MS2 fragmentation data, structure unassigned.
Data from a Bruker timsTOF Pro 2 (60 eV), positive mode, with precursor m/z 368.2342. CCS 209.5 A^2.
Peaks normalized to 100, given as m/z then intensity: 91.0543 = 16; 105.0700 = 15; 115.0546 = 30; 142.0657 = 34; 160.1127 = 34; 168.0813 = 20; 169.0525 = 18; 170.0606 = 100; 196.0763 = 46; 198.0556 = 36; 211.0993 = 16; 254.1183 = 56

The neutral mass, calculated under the [M+H]+ assumption, is 368.2342 - 1.0073 = 367.2269 Da.
32 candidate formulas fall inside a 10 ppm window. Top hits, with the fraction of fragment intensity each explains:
C15H29N9S +0.7 ppm, 53%
C13H31FN7O2P +2.3 ppm, 56%
C22H29N3O2 +2.6 ppm, 100%
C17H30ClN7 +4.9 ppm, 75%
C18H25N9 +9.9 ppm, 39%
C22H29N3O2 (+2.6 ppm, RDBE 10) gives the best fit to the product ions.
Annotated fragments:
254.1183 C16H16NO2+, loss of C6H14N2
211.0993 C14H13NO+, loss of C8H17N2O
198.0556 C12H8NO2+, loss of C10H22N2
170.0606 C11H8NO+, loss of C11H22N2O
169.0525 C11H7NO+, loss of C11H23N2O
142.0657 C10H8N+, loss of C12H22N2O2
115.0546 C9H7+, loss of C13H23N3O2
Everything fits CNCC1CCN(C(=O)c2ccc(Oc3ccc(C(C)(C)C)cc3)nc2)C1, a C22H29N3O2 molecule.
